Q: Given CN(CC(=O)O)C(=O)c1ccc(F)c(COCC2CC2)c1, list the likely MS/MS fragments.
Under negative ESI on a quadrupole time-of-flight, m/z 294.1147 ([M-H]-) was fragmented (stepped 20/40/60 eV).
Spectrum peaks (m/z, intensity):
(294.1150 41)(C15H17FNO4-) (179.0875 5)(C11H12FO-) (178.0676 100)(C10H9FNO-) (163.0443 31)(C9H6FNO-) (134.0415 3)(C8H5FN-) (121.0463 11)(C8H6F-) (107.0309 4)(C7H4F-) (101.0399 4) (69.0353 3)(C4H5O-)
CCS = 166.4
